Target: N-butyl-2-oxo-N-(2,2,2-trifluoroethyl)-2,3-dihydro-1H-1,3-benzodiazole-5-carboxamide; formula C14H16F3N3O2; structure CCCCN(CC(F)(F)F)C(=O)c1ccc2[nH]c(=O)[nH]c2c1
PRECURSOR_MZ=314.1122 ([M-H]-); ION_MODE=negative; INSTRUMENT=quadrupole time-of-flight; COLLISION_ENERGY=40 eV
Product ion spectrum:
strong (>30%): 132.033 [C7H4N2O-] 217.030 218.037 [C10H5FN3O2-]
medium (5-30%): 158.037 169.029 170.037 171.044 189.035 237.036 [C10H5F2N3O2-] 274.101 [C14H13FN3O2-] 294.108 [C14H14F2N3O2-] 314.114 [C14H15F3N3O2-]
Collision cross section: 172.3
